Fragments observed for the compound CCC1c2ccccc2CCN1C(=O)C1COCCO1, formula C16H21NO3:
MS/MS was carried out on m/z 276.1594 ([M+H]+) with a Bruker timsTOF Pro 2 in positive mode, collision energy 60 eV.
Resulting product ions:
high: 91.0545	105.0701	115.0545	117.0703	129.0700
mid: 77.0387	79.0543	87.0442	103.0542	127.0544	128.0624	130.0773	145.1013
Collision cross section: 161.4
